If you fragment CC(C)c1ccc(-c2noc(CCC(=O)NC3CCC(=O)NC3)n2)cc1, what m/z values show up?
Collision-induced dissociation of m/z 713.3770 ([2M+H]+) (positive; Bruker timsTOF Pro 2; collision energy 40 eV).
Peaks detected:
{{98.059, 2}  {179.082, 5}  {197.093, 91}  {339.182, 12}  {357.193, 100}}
